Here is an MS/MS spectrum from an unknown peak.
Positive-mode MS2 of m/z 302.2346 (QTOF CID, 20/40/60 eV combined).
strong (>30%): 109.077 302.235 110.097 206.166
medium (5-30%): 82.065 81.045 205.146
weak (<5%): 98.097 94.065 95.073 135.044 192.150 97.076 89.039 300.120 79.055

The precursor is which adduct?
[M+H]+
Which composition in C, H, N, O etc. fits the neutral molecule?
C17H27N5
Assigned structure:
CCn1ccnc1CN1CCCCC1Cn1nc(C)cc1C
